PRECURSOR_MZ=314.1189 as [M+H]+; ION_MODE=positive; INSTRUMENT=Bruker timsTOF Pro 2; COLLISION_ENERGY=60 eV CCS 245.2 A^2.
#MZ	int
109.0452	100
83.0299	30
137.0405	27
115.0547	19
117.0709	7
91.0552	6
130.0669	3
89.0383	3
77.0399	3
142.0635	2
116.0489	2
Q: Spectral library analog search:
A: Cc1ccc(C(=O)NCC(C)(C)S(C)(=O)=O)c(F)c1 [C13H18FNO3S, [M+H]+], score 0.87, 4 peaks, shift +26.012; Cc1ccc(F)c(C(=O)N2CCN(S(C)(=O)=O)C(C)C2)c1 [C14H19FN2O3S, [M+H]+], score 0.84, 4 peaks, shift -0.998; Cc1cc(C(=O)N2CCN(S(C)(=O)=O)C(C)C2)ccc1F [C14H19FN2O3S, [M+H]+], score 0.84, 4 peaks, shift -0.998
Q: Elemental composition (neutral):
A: C18H16FNO3
Q: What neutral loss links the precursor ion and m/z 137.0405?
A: C10H11NO2
Q: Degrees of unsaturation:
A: 11
Q: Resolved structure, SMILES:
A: c1cc(C(=O)N2CCc3cc(C(=O)O)ccc3C2)ccc1CF
